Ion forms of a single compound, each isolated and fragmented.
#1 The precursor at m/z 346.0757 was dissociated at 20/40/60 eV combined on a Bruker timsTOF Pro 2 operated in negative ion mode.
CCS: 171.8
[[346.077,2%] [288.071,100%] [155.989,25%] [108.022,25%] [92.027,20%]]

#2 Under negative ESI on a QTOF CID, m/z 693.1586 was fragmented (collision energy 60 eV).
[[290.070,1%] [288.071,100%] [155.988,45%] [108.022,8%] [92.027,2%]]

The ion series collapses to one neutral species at 347.0830 from 346.0757 as [M-H]-; 347.0829 from 693.1586 as [2M-H]-.
Neutral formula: C17H17NO5S. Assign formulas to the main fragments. from the [2M-H]- precursor, 288.071 C15H14NO3S-; 155.988 C6H4O3S-. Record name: 2-{4-[(4-methyl-2,3-dihydro-1H-indol-1-yl)sulfonyl]phenoxy}acetic acid. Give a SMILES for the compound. c1cc(S(=O)(=O)N2CCc3c(C)cccc32)ccc1OCC(=O)O.
